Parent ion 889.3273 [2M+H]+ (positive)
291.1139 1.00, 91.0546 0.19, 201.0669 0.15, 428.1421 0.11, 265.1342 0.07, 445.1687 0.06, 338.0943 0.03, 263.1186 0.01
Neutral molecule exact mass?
444.1598
Neutral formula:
C25H21FN4O3
Which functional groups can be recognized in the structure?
amide, methoxy, benzene ring, pyrazole, aryl fluoride
Structure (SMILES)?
COc1cccc(-c2nn(Cc3ccccc3)cc2C(=O)Nc2ccc(F)c(C(N)=O)c2)c1
Instrument:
Bruker timsTOF Pro 2
Energy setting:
60 eV
Collision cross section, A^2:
285.9
